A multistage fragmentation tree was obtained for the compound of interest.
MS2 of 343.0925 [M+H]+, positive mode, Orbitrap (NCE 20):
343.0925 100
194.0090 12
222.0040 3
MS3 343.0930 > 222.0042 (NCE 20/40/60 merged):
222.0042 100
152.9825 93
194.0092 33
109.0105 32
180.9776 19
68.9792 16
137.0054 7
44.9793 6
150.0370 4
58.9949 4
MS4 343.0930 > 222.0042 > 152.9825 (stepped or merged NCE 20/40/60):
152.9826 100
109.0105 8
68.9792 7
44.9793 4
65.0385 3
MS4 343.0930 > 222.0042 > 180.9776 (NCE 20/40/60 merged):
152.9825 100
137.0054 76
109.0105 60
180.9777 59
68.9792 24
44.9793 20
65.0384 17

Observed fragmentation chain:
C18H19N2OS2+ -(C8H11N)-> C10H8NOS2+ -(C2H3N)-> C8H5OS2+
Molecular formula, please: C18H18N2OS2. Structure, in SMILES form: CCc1ccccc1NC(=O)Cc1sc(C)nc1-c1cccs1.
